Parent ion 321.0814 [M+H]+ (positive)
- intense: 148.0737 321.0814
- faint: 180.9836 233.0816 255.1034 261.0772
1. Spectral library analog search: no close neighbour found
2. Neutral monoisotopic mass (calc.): 320.0743
3. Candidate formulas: C14H13FN4O2S (-0.6 ppm), C8H12F4N4O5 (-0.8 ppm), C9H14ClFN8S (+2.0 ppm), C16H17ClN2OS (-2.8 ppm); 40 CHNOPSFCl formulas within 5 ppm
4. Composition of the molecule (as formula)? C14H13FN4O2S
5. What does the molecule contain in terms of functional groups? sulfonamide, benzene ring, pyridine, aryl fluoride
6. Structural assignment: Cc1nc2c(NS(=O)(=O)c3ccc(F)c(C)c3)cccn2n1
7. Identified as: 4-FLUORO-3-METHYL-N-{2-METHYL-[1,2,4]TRIAZOLO[1,5-A]PYRIDIN-8-YL}BENZENE-1-SULFONAMIDE
8. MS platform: Orbitrap ID-X
9. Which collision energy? NCE 20
